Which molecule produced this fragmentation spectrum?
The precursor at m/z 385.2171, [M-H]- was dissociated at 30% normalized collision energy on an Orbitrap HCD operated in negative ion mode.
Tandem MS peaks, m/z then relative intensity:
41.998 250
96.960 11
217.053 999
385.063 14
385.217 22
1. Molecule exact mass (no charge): 386.2230
2. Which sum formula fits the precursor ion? C20H26FN6O-
3. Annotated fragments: 217.053 C10H6FN4O-, 41.998 CNO-
4. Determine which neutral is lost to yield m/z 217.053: C10H20N2
5. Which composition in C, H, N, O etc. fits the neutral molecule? C20H27FN6O
6. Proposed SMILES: CN1CCC(C2CCN(C(=O)NCc3nc(-c4ccc(F)cc4)n[nH]3)C2)CC1
